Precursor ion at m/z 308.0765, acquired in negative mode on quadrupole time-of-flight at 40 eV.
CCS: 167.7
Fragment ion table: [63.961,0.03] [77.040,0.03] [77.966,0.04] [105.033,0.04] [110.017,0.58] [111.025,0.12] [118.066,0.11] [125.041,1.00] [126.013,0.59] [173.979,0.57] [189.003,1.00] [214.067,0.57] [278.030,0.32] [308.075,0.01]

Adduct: [M-H]-
Formula: C15H16FNO3S
Fragments: 189.003 C7H6FO3S-; 125.041 C7H6FO-; 110.017 C6H3FO-
Smiles: COc1cc(S(=O)(=O)NC(C)c2ccccc2)ccc1F
Name: 4-fluoro-3-methoxy-N-(1-phenylethyl)benzene-1-sulfonamide
